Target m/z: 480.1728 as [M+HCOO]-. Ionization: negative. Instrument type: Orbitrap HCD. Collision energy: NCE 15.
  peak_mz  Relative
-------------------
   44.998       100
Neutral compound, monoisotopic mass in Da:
435.1740
Candidate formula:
C20H26FN5O3S
What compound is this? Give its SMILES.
Cn1cnc(S(=O)(=O)N2CCC(C(=O)N3CCN(c4ccc(F)cc4)CC3)CC2)c1
State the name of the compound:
1-(4-FLUOROPHENYL)-4-{1-[(1-METHYL-1H-IMIDAZOL-4-YL)SULFONYL]PIPERIDINE-4-CARBONYL}PIPERAZINE
